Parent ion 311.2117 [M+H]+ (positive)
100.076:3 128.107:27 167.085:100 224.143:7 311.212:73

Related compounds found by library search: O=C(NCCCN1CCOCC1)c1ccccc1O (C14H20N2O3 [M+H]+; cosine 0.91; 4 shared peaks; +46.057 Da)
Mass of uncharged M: 310.2045
Which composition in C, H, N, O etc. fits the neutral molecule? C20H26N2O
Determine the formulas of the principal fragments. 224.143 C16H18N+, 167.085 C13H11+, 128.107 C7H14NO+
Molecular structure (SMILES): c1ccc(-c2ccc(CNCCCN3CCOCC3)cc2)cc1
Instrument: Orbitrap ID-X
CE: NCE 20
